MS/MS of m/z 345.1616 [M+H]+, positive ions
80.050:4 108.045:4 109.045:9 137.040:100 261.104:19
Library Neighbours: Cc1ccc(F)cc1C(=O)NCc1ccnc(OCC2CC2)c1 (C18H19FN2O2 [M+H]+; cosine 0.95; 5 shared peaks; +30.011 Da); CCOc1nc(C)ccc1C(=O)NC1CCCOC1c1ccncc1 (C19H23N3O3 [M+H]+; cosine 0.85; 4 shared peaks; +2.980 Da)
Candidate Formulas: C19H21FN2O3 (+2.0 ppm), C17H18F2N6 (-5.2 ppm), C12H18F2N8O2 (+6.5 ppm), C12H26FN2O6P (+8.9 ppm), C17H29O3PS (-9.2 ppm); 64 CHNOPSFCl formulas within 10 ppm
Formula: C19H21FN2O3
Fragments: 261.104 C14H14FN2O2+; 137.040 C8H6FO+; 109.045 C7H6F+
Diagnostic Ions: 109.045 = fluorobenzyl
Groups: amide, benzene ring, pyridine, aryl fluoride
Smiles: c1(F)cc(C(=O)NCc2ccnc(OC3CCOCC3)c2)ccc1C
Instrument: Bruker timsTOF Pro 2
Collision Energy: 40 eV
Ccs: 186.7
